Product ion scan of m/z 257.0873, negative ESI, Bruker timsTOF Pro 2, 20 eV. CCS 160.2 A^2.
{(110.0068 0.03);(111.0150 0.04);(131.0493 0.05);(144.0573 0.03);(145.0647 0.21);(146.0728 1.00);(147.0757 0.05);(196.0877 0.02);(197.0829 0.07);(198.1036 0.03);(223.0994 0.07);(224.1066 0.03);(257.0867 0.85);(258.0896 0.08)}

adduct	[M-H]-
neutral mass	258.0939
formula	C13H14N4S
rdbe	9
smiles	Cc1ncsc1CN(C)c1nc2ccccc2[nH]1
